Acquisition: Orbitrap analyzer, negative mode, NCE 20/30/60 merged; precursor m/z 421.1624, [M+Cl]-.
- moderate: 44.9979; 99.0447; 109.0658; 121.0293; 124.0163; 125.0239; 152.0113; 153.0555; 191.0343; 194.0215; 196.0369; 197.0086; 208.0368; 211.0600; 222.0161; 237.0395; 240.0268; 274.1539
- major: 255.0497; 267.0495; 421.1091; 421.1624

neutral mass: 386.1941
candidate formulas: C19H30O8 (-2.8 ppm), C21H24F2N4O (+3.1 ppm), C21H32F2S2 (+4.3 ppm); 38 CHNOPSFCl formulas within 5 ppm
formula: C19H30O8
class: Fatty Acyls / Fatty acyl glycosides
groups: ketone; alcohol; glycoside
smiles: CC1=CC(=O)CC(C)(C)C1C=CC(CO)OC1OC(CO)C(O)C(O)C1O
